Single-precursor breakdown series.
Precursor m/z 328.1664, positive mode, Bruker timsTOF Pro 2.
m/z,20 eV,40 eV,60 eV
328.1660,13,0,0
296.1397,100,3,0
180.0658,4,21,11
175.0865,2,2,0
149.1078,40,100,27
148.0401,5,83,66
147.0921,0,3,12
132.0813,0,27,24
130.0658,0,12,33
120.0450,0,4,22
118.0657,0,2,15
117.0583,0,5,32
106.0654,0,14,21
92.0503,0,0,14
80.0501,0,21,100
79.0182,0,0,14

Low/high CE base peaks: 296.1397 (C17H18N3O2+) / 80.0501 (C5H6N+).
adduct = [M+H]+
fragments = 296.1397 C17H18N3O2+; 180.0658 C9H10NO3+; 149.1078 C9H13N2+; 148.0401 C8H6NO2+; 147.0921 C9H11N2+; 132.0813 C9H10N+; 130.0658 C9H8N+; 120.0450 C7H6NO+
formula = C18H21N3O3
smiles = C(=O)(c1[nH]c(C)c(C(=O)OC)c1C)N1CCCC1c1cccnc1
